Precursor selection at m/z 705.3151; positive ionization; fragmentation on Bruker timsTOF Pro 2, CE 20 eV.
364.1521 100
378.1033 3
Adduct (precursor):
[2M+Na]+
Determine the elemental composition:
C20H23NO4
